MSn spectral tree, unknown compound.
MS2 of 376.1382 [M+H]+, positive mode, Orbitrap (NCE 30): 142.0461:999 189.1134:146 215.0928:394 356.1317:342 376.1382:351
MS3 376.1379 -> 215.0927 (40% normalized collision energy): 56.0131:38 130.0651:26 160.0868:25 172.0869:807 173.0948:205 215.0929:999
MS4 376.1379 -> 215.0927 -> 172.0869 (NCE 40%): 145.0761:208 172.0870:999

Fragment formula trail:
C18H17F3N5O+ -(C7H6F3N)-> C11H11N4O+ -(CHNO)-> C10H10N3+
formula	C18H16F3N5O
smiles	Cn1nc(-c2cccnc2)cc1CNC(=O)Nc1ccc(C(F)(F)F)cc1
